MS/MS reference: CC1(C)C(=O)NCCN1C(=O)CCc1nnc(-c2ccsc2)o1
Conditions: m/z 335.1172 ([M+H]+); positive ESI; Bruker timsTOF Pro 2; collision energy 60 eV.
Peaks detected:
#mz Height Ion
82.996 0.13 C4H3S+
84.081 0.06 C5H10N+
98.061 0.07 C5H8NO+
109.011 0.23
110.007 0.64
110.991 1.00
112.077 0.07 C6H10NO+
125.017 0.06 C5H5N2S+
136.022 0.66
137.019 0.20 C6H5N2S+
151.032 0.06 C7H7N2S+
153.013 0.21 C6H5N2OS+
164.028 0.06
165.012 0.04 C7H5N2OS+
178.044 0.07 C8H8N3S+
179.029 0.04 C8H7N2OS+
Ion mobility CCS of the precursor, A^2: 182.4
